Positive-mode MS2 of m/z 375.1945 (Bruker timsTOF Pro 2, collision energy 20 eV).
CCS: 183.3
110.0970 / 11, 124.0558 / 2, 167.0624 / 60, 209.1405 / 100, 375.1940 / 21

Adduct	[M+H]+
Neutral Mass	374.1867
Candidate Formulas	C18H23FN6O2 (+1.5 ppm), C17H27F5O3 (-2.2 ppm), C10H27FN8O4S (+3.3 ppm), C19H32FO2PS (+7.4 ppm); 73 CHNOPSFCl formulas within 10 ppm
Formula	C18H23FN6O2
Smiles	c1cnc(CCNC(=O)N2CCC(C3CC3)C2c2n[nH]c(=O)n2C)c(F)c1
